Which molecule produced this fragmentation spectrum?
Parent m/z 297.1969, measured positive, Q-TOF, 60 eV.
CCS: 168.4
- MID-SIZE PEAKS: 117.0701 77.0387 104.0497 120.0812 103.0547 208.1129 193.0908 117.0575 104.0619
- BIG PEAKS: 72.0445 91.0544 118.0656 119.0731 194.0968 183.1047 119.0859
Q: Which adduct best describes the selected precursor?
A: [M+H]+
Q: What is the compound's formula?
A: C19H24N2O
Q: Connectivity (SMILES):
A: Cc1ccc(CCNc2cc(C(=O)N(C)C)ccc2C)cc1
